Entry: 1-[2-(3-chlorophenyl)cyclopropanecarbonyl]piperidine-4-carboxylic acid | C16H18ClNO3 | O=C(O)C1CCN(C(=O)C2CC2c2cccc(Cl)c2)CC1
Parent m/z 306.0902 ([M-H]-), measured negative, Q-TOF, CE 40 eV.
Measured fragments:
Product m/z  rel. int.
120.0569     345
128.0716     999
177.0129     299
178.0173     413
262.0987     251
Collision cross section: 192.4
